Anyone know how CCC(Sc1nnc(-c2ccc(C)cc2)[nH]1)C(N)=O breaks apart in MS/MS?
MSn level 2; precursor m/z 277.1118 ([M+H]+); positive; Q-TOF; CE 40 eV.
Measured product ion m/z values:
ProductMz int Annotation
232.0906 60 C12H14N3S+
204.0595 5 C10H10N3S+
193.0535 11
191.0515 100
190.0438 4 C9H8N3S+
160.0873 4 C9H10N3+
134.0838 4
133.0767 5
132.0684 2
118.0655 67
117.0573 4
91.0546 3 C7H7+
73.9934 4
73.0108 3 C3H5S+
